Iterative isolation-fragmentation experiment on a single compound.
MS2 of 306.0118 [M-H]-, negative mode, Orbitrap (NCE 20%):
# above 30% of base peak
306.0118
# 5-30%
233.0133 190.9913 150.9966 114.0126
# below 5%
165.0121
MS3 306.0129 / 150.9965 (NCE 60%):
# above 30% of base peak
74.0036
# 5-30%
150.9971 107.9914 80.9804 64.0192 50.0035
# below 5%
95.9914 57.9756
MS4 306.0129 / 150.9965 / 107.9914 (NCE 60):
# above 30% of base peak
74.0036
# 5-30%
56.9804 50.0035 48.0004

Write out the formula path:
C11H8N5O2S2-, minus C5H5N3OS gives C6H3N2OS-, minus CHNO gives C5H2NS-
Best-fit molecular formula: C11H9N5O2S2. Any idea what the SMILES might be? Cc1nnc(NC(=O)Cn2cnc3sccc3c2=O)s1.
